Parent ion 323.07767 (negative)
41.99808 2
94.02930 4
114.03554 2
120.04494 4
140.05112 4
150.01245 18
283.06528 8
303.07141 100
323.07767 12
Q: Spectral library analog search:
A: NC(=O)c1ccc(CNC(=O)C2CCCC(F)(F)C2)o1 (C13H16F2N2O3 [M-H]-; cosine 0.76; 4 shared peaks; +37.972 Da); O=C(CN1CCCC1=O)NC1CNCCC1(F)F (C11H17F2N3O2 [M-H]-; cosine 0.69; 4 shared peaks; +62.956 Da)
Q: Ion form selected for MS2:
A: [M-H]-
Q: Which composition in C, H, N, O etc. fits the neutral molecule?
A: C14H14F2N4OS
Q: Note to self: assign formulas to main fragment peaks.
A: 303.07141 C14H12FN4OS-, 283.06528 C14H11N4OS-, 150.01245 C6H4N3S-, 120.04494 C7H6NO-, 94.02930 C5H4NO-
Q: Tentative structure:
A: O=C(NC1CN(c2ncnc3ccsc23)C1)C1CC(F)(F)C1
Q: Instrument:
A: Orbitrap ID-X
Q: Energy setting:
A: NCE 20
